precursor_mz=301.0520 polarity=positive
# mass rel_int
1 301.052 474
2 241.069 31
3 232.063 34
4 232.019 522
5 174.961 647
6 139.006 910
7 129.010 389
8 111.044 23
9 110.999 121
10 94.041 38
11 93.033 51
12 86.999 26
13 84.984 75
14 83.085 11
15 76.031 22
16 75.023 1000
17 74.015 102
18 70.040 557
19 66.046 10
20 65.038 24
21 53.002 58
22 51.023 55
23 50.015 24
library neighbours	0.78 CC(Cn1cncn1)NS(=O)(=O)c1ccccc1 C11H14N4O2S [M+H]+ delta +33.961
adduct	[M+H]+
neutral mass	300.0448
formula	C11H13ClN4O2S
smiles	CC(CNS(=O)(=O)c1ccc(Cl)cc1)n1cncn1
instrument	Orbitrap ID-X, MSn scans merged into one pseudo-MS2
collision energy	merged NCE 20/30/40/60
